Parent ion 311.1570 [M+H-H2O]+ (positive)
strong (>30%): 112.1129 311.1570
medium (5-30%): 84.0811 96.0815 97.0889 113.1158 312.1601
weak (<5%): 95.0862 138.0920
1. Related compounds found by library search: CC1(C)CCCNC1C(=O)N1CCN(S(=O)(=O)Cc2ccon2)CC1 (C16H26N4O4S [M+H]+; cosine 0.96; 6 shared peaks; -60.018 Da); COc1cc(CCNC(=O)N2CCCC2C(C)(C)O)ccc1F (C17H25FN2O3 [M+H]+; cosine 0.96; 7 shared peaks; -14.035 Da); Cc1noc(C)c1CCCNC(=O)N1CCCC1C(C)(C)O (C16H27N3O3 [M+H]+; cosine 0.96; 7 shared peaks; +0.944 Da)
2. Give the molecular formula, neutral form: C16H22F2N2O3
3. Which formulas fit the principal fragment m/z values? 112.1129 C7H14N+; 97.0889 C6H11N+; 96.0815 C6H10N+; 95.0862 C7H11+; 84.0811 C5H10N+
4. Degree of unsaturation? 6
5. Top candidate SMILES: CC(C)(O)C1CCCN1C(=O)NCCOc1ccc(F)cc1F
6. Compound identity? N-[2-(2,4-difluorophenoxy)ethyl]-2-(2-hydroxypropan-2-yl)pyrrolidine-1-carboxamide
7. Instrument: Bruker timsTOF Pro 2
8. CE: stepped 20/40/60 eV
9. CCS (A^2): 169.9
